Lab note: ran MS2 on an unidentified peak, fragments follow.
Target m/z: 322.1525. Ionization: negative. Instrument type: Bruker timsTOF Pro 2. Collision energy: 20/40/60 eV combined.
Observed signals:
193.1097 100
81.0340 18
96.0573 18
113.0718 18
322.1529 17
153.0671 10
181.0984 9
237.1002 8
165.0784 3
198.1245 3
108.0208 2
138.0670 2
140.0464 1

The [M-H]- assignment implies a neutral mass of 322.1525 + 1.0073 = 323.1598 Da.
10 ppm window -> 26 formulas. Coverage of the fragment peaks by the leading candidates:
C14H21N5O4 +1.3 ppm, 100%
C12H23F2N5OS +2.0 ppm, 100%
C12H18FN9O -6.4 ppm, 100%
C12H20F3N5O2 +8.9 ppm, 100%
Tied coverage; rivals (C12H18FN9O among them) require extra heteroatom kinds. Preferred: C14H21N5O4, +1.3 ppm, RDBE 7.
Candidate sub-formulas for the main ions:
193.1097 C9H13N4O-, loss of C5H7NO3
153.0671 C7H9N2O2-, loss of C7H11N3O2
113.0718 C5H9N2O-, loss of C9H11N3O3
96.0573 C4H6N3-, loss of C10H14N2O4
81.0340 C5H5O-, loss of C9H15N5O3
Suggested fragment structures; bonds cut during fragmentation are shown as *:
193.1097 *Cn1ccc(NC(=O)C2CCCN2*)n1
96.0573 *Cn1ccc(N*)n1
This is 2-{3-[(2S)-1-[(propan-2-yl)carbamoyl]pyrrolidine-2-amido]-1H-pyrazol-1-yl}acetic acid (C14H21N5O4): CC(C)NC(=O)N1CCCC1C(=O)Nc1ccn(CC(=O)O)n1
